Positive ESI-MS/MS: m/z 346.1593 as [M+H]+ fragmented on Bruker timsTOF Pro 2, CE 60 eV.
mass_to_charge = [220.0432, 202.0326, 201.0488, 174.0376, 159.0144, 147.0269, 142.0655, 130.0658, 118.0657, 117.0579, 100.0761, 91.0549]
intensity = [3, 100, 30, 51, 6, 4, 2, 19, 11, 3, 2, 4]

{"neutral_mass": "345.1511", "fragments": "202.0326 C11H8NOS+; 201.0488 C11H9N2S+; 174.0376 C10H8NS+; 159.0144 C9H5NS+; 91.0549 C7H7+", "diagnostic_ions": "100.0761 = methylene-morpholinium", "formula": "C18H23N3O2S", "smiles": "Cc1ccc(-c2nc(C(=O)NCCCN3CCOCC3)cs2)cc1"}
